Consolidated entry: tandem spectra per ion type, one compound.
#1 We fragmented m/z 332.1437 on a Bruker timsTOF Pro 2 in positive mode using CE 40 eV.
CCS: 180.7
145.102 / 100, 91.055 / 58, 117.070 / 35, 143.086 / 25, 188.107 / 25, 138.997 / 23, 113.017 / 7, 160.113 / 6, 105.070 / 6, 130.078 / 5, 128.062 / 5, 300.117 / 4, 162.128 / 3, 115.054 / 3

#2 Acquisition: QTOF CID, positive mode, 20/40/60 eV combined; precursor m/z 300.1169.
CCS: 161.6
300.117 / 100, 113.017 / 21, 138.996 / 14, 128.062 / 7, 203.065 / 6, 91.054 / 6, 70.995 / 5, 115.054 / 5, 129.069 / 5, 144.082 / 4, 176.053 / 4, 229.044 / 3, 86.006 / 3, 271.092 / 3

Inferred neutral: 331.1364 from 332.1437 as [M+H]+, 331.1358 from 300.1169 as [M+H-CH3OH]+
Proposed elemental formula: C17H21N3O2S. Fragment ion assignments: from the [M+H]+ precursor, 188.107 C12H14NO+; 145.102 C11H13+; 143.086 C11H11+; 117.070 C9H9+; 91.055 C7H7+. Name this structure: 3-benzyl-N-[4-(methoxymethyl)-1,3-thiazol-2-yl]pyrrolidine-1-carboxamide. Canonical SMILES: COCc1csc(NC(=O)N2CCC(Cc3ccccc3)C2)n1.
